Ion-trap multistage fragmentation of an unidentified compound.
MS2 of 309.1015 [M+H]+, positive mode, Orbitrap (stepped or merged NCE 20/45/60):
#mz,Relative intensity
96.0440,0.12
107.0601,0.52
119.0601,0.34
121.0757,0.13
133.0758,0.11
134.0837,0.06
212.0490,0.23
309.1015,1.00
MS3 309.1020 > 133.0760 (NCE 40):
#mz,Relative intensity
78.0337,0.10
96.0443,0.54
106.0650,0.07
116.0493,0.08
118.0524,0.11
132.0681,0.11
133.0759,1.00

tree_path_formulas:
C13H17N4O3S+ -(C5H8N2O3S)-> C8H9N2+
{"formula": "C13H16N4O3S", "smiles": "Cc1noc(C)c1S(=O)(=O)NC1CN(c2ccccn2)C1"}
